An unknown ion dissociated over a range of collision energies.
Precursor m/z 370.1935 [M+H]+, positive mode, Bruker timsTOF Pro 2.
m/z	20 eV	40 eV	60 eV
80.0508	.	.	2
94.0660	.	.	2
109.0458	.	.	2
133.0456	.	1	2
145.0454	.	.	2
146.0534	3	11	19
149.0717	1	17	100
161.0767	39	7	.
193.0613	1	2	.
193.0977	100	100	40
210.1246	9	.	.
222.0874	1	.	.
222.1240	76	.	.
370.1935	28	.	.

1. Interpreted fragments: 222.1240 C11H16N3O2+; 193.0977 C10H13N2O2+; 161.0767 C11H10F+; 146.0534 C10H7F+
2. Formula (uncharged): C21H24FN3O2
3. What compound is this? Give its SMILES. CC1Cc2c(C(=O)N3CC=C(c4ccccc4F)CC3)nn(C)c2C(C)O1
